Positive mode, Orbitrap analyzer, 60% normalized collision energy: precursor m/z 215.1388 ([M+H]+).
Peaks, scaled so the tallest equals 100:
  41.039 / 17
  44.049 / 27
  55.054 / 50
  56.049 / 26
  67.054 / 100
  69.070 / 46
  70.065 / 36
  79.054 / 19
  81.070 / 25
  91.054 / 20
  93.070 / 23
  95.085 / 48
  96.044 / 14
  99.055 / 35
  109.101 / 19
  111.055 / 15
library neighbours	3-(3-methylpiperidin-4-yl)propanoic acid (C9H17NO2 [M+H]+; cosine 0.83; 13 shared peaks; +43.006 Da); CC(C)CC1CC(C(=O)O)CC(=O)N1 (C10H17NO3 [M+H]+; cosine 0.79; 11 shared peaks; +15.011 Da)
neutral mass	214.1317
candidate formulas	C10H18N2O3 (-1.0 ppm)
formula	C10H18N2O3
class	Fatty acids and conjugates
np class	Alkaloids; Histidine alkaloids; Imidazole alkaloids
groups	carboxylic acid, urea
smiles	CC1NC(=O)NC1CCCCCC(=O)O
name	d-Desthiobiotin
